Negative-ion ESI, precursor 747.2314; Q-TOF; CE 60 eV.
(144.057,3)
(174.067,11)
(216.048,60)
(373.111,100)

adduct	[2M-H]-
neutral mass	374.1190
formula	C18H16F2N4O3
smiles	c1(-c2n[nH]c(CNC(=O)c3ccc(OC(F)F)c(OC)c3)n2)ccccc1
